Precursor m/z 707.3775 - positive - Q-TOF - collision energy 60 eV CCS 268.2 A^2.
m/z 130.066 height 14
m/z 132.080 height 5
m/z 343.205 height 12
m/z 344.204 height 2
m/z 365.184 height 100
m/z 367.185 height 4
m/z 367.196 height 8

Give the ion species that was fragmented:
[2M+Na]+
What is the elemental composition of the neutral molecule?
C20H26N2O3
Top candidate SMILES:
CCOC1CC(O)C12CCN(C(=O)Cn1ccc3ccccc31)CC2
